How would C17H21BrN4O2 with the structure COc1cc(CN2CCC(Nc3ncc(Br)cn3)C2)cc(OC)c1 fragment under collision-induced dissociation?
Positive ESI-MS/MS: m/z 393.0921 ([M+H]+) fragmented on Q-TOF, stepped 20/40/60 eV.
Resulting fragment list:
m/z | интенсивность | отнесение
:-: | :-: | :-:
77.0388 | 0.10 | C6H5+
91.0544 | 0.14 | C7H7+
108.0576 | 0.03 | C5H6N3+
121.0654 | 0.12 | C8H9O+
136.0525 | 0.02 | 
151.0761 | 1.00 | C9H11O2+
393.0924 | 0.37 | C17H22BrN4O2+
CCS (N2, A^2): 181.7
